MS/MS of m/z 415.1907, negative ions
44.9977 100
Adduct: [M+HCOO]-
Formula: C18H30N2O4S
Groups: amide, sulfone, piperazine
Smiles: O=C(CCC1CCCCC1)N1CCN(C(=O)C2CCS(=O)(=O)C2)CC1
Instrument: Orbitrap ID-X
Collision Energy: 20% (normalized)
